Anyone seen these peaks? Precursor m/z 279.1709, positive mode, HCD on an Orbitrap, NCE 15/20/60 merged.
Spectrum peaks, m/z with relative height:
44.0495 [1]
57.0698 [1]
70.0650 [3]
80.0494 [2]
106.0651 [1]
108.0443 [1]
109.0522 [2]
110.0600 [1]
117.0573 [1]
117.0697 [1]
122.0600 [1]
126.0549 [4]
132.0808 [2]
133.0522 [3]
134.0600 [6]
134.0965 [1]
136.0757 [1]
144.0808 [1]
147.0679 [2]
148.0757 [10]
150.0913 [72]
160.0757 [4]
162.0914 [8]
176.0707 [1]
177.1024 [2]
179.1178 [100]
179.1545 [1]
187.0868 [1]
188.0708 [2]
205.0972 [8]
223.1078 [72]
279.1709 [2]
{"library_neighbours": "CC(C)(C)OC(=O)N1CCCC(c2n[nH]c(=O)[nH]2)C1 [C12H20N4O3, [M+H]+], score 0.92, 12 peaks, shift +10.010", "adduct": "[M+H]+", "candidate_formulas": "C8H22N8OS (-0.4 ppm), C15H22N2O3 (+2.1 ppm), C14H27ClO3 (-4.5 ppm); 6 CHNOPSFCl formulas within 5 ppm", "formula": "C15H22N2O3", "precursor_ion": "C15H23N2O3+", "smiles": "CC(C)(C)OC(=O)N1CCCC(c2cccc(=O)[nH]2)C1"}
